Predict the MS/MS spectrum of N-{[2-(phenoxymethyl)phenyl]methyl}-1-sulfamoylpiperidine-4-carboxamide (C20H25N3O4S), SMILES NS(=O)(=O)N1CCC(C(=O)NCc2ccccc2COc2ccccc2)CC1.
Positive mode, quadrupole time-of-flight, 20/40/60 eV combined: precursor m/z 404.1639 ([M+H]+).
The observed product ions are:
82.065 (26, C5H8N+), 84.081 (28, C5H10N+), 93.070 (11, C7H9+), 105.070 (18, C8H9+), 109.007 (7), 112.076 (14, C6H10NO+), 120.081 (68, C8H10N+), 163.054 (43, C13H7+), 179.086 (9, C14H11+), 191.049 (21), 197.097 (21, C14H13O+), 208.075 (7), 231.150 (7, C14H19N2O+), 293.096 (22, C14H17N2O3S+), 310.122 (100, C14H20N3O3S+), 312.120 (7)
Ion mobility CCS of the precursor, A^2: 194.1
